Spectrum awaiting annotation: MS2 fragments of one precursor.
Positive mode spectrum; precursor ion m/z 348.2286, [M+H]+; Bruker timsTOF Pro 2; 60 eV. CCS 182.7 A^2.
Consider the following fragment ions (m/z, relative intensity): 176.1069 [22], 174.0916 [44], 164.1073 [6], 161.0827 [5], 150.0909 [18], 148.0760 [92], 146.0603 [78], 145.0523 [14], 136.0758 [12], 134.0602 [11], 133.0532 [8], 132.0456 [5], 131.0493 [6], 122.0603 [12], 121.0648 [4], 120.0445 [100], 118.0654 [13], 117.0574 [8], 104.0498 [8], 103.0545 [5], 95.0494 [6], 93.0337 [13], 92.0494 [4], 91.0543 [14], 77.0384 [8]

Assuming [M+H]+, what neutral mass results? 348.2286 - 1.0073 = 347.2213 Da.
19 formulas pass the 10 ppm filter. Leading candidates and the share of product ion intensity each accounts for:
C19H29N3O3 +1.2 ppm, 93%
C13H30N7O2P +4.2 ppm, 23%
C12H26FN9O2 +5.7 ppm, 26%
C15H25N9O +9.0 ppm, 94%
Peak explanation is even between C19H29N3O3 and C15H25N9O. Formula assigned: C19H29N3O3 (+1.2 ppm, RDBE 7).
Product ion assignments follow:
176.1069 C11H14NO+, loss of C8H16N2O2
174.0916 C11H12NO+, loss of C8H18N2O2
150.0909 C9H12NO+, loss of C10H18N2O2
148.0760 C9H10NO+, loss of C10H20N2O2
146.0603 C9H8NO+, loss of C10H22N2O2
120.0445 C7H6NO+, loss of C12H24N2O2
91.0543 C7H7+, loss of C12H23N3O3
The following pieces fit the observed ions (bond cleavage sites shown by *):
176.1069 *CC1CN(CC)c2ccccc2O1
174.0916 *CC1CN(CC)c2ccccc2O1
150.0909 *CN(CC)c1ccccc1O*
We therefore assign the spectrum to CCN1CC(CN(C)C(=O)NC(C)C2CCCO2)Oc2ccccc21, a compound of formula C19H29N3O3.
Can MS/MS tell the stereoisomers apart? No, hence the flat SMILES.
